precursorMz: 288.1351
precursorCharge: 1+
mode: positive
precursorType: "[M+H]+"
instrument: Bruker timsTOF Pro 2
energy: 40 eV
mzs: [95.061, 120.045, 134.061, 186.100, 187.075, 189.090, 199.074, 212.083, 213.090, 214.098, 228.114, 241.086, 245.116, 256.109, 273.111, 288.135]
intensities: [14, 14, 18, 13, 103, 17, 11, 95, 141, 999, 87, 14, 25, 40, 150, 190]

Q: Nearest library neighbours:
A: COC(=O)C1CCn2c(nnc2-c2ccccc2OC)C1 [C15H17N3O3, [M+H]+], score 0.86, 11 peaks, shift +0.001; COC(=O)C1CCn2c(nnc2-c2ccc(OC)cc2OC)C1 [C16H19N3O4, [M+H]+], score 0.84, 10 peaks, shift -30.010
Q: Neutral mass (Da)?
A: 287.1270
Q: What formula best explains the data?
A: C15H17N3O3
Q: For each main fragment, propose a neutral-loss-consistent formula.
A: 273.111 C14H15N3O3+, 256.109 C14H14N3O2+, 228.114 C13H14N3O+, 214.098 C12H12N3O+, 212.083 C12H10N3O+
Q: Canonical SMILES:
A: COC(=O)C1CCc2nnc(-c3ccccc3OC)n2C1
